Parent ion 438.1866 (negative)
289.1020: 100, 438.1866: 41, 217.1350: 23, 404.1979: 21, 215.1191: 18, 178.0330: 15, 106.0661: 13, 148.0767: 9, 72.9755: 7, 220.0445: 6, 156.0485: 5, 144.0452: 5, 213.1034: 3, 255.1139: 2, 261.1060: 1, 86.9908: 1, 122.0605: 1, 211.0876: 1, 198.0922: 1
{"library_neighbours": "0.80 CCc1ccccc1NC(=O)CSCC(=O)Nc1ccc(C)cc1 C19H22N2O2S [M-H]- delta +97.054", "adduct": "[M-H]-", "formula": "C24H29N3O3S", "fragments": "217.1350 C13H17N2O-, 215.1191 C13H15N2O-, 178.0330 C9H8NOS-, 148.0767 C9H10NO-, 106.0661 C7H8N-", "groups": "amide; thioether; benzene ring; piperidine", "smiles": "Cc1ccc(NC(=O)CSCC(=O)N2CCC(C(=O)NCc3ccccc3)CC2)cc1", "instrument": "Bruker timsTOF Pro 2", "collision_energy": "stepped 20/40/60 eV", "ccs": "213.5"}
